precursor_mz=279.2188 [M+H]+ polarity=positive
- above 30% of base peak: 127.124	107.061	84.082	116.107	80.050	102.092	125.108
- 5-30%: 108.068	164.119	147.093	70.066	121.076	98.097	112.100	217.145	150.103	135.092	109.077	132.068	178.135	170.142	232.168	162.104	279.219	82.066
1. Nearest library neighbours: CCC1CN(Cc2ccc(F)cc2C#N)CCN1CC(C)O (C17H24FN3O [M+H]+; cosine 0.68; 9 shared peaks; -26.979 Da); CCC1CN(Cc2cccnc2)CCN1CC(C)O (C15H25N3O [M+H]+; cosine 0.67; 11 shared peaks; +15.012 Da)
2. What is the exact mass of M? 278.2107
3. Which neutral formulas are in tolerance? C13H31N2O2P (-2.8 ppm), C15H26N4O (+3.1 ppm), C14H30O5 (+7.9 ppm), C12H30N4OS (-9.0 ppm); 7 CHNOPSFCl formulas within 10 ppm
4. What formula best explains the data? C15H26N4O
5. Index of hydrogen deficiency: 5
6. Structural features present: methoxy, tertiary amine, pyridine, piperazine
7. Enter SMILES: COCCN1C(C)CN(Cc2ccnc(N)c2)CC1C
8. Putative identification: 4-{[4-(2-methoxyethyl)-3,5-dimethylpiperazin-1-yl]methyl}pyridin-2-amine
9. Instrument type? Bruker timsTOF Pro 2
10. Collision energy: 40 eV
11. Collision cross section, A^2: 170.6
